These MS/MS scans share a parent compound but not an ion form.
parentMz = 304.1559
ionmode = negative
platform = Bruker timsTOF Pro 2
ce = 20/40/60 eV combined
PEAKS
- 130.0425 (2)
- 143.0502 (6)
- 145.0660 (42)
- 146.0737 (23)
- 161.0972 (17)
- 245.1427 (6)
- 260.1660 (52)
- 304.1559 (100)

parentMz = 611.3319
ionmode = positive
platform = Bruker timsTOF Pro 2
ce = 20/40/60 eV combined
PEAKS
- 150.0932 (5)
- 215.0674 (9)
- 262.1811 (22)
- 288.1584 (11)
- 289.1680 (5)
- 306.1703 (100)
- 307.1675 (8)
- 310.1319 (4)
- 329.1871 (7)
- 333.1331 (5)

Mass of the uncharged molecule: 305.1632 from 304.1559 as [M-H]-; 305.1623 from 611.3319 as [2M+H]+.
{"formula": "C17H23NO4", "fragments": "from the [2M+H]+ precursor, 306.1703 C17H24NO4+; 288.1584 C17H22NO3+; 262.1811 C16H24NO2+; 150.0932 C9H12NO+", "smiles": "CCCCN1C(=O)CCC(C(=O)O)C1c1ccc(OC)cc1"}
